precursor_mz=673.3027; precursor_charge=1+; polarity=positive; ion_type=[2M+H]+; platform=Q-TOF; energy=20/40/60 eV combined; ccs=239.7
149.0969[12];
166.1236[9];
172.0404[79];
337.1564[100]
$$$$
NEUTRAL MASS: 336.1474
PRECURSOR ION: C40H41N4O6+
FRAGMENTS: 337.1564 C20H21N2O3+, 172.0404 C10H6NO2+, 166.1236 C10H16NO+, 149.0969 C10H13O+
FORMULA: C20H20N2O3
RDBE: 12
GROUPS: amide, methoxy, benzene ring, pyridine
SMILES: COc1cc(CCNC(=O)c2c[nH]c(=O)c3ccccc23)ccc1C
